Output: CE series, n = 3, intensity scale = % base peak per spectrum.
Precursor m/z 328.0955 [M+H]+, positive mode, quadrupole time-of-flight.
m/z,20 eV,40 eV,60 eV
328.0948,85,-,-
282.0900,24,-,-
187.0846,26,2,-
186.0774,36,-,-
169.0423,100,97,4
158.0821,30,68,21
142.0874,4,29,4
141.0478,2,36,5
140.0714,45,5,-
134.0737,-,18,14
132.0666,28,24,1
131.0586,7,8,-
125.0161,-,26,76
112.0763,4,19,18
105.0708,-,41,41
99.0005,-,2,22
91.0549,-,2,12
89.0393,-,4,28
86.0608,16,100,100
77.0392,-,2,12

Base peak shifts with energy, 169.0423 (C9H10ClO+) first, then 86.0608 (C4H8NO+) at the top of the ramp.
Question: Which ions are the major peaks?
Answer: 282.0900 C14H17ClNO3+; 187.0846 C8H13NO4+; 186.0774 C8H12NO4+; 169.0423 C9H10ClO+; 158.0821 C7H12NO3+; 142.0874 C7H12NO2+; 141.0478 C8H10Cl+; 140.0714 C7H10NO2+
Question: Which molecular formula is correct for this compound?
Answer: C15H18ClNO5
Question: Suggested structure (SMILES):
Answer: Cc1ccc(Cl)c(OC(C)C(=O)N2CCOC(C(=O)O)C2)c1
